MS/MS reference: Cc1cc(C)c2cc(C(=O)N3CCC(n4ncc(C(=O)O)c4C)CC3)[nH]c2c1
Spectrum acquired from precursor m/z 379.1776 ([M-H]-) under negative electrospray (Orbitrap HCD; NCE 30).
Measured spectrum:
large, > 30 % at m/z 335.188 / 253.135 / 81.046.
medium, 5–30 % at m/z 379.177 / 125.036.
small, ≤ 5 % at m/z 187.088.
